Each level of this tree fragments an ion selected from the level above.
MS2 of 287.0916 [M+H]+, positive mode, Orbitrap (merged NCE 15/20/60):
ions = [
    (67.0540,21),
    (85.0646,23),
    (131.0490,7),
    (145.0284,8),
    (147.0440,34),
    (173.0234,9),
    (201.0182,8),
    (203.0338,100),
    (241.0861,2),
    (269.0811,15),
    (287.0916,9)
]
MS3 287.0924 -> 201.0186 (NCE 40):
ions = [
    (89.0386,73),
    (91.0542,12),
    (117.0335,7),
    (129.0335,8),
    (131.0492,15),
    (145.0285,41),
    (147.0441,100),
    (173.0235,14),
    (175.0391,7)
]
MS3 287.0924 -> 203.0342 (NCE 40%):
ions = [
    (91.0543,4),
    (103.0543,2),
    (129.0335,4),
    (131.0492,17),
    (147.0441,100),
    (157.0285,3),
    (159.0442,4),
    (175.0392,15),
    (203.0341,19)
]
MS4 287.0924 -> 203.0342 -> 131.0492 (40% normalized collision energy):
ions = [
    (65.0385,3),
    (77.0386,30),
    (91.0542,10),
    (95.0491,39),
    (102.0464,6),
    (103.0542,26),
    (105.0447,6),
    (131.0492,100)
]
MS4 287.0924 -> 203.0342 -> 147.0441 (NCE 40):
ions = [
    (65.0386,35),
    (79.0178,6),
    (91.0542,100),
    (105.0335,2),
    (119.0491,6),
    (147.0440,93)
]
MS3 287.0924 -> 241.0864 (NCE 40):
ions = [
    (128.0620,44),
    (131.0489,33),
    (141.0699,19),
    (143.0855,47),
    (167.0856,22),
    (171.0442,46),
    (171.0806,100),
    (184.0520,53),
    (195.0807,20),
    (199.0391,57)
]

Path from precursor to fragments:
C16H15O5+ -(C5H10O)-> C11H5O4+
C16H15O5+ -(C5H8O)-> C11H7O4+ -(C2O2)-> C9H7O2+
C16H15O5+ -(CH2O2)-> C15H13O3+
Molecular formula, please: C16H14O5
Identify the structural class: Phenylpropanoids and polyketides > Coumarins and derivatives > Furanocoumarins
What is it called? Heraclenin
Enter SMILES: CC1(C)OC1COc1c2occc2cc2ccc(=O)oc12
